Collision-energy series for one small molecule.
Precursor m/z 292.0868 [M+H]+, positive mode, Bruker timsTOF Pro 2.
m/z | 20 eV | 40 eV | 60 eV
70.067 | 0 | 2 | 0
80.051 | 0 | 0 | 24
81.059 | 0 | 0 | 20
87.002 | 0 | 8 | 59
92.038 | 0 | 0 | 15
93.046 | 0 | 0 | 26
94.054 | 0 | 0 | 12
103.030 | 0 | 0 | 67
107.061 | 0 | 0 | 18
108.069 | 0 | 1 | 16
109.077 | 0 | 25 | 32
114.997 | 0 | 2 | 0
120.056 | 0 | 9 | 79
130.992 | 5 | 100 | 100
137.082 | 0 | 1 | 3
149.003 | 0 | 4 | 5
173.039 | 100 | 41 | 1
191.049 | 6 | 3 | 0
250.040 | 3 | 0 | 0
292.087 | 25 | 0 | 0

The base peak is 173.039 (C6H9N2O2S+) when the collision energy is low and 130.992 (C3H3N2O2S+) when it is high.
Which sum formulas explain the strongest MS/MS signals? 173.039 C6H9N2O2S+; 130.992 C3H3N2O2S+; 120.056 C6H6N3+; 109.077 C6H9N2+; 108.069 C6H8N2+; 107.061 C6H7N2+; 103.030 C6H3N2+; 94.054 C5H6N2+. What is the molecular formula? C12H13N5O2S. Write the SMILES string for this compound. CC(C)n1cnc(S(=O)(=O)Nc2cc(C#N)ccn2)c1.
